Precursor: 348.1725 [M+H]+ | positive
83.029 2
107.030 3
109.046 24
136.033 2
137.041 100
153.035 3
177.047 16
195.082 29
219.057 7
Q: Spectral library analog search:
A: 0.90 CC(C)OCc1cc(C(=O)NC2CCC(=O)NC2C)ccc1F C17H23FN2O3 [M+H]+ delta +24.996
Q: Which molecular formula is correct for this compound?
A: C18H22FN3O3
Q: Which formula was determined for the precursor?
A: C18H23FN3O3+
Q: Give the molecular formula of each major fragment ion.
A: 195.082 C11H12FO2+; 137.041 C8H6FO+; 109.046 C7H6F+
Q: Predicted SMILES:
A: Cc1nc(C2CCCN2C(=O)c2ccc(F)c(COC(C)C)c2)no1
Q: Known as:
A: 3-(1-{4-fluoro-3-[(propan-2-yloxy)methyl]benzoyl}pyrrolidin-2-yl)-5-methyl-1,2,4-oxadiazole
Q: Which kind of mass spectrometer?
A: Bruker timsTOF Pro 2
Q: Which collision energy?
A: 40 eV
Q: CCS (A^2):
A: 183.6
